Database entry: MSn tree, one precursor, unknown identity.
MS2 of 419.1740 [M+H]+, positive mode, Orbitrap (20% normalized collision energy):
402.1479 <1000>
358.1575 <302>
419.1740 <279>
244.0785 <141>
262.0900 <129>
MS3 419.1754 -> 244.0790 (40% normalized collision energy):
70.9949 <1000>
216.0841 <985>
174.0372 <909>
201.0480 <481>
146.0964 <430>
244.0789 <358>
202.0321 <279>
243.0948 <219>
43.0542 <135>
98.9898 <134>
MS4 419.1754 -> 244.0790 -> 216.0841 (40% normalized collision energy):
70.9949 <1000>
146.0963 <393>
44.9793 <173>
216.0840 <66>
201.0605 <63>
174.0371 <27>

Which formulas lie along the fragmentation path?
C20H27N4O4S+ -(C6H13N3O3)-> C14H14NOS+ -(CO)-> C13H14NS+
Predicted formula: C20H26N4O4S
Predicted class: Carboxylic acids and derivatives / Amino acids, peptides, and analogues
Identify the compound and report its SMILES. CC(C)c1ccc(-c2nc(CC(=O)NC(CCCNC(N)=O)C(=O)O)cs2)cc1
